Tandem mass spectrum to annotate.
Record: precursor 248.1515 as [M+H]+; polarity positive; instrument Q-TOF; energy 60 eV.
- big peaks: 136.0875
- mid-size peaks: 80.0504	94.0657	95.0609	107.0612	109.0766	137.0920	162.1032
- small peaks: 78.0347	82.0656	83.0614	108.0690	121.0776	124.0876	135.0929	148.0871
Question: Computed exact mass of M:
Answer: 247.1433
Question: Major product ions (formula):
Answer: 162.1032 C9H12N3+; 148.0871 C8H10N3+; 136.0875 C7H10N3+; 109.0766 C6H9N2+; 107.0612 C6H7N2+; 95.0609 C5H7N2+; 94.0657 C6H8N+; 80.0504 C5H6N+
Question: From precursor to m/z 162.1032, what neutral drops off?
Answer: C3H6N2O
Question: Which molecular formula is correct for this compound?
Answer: C12H17N5O
Question: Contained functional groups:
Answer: aniline nitrogen, urea, pyrimidine
Question: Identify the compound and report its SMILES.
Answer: Cc1cc(N2CC(N3CCNC3=O)C2)nc(C)n1
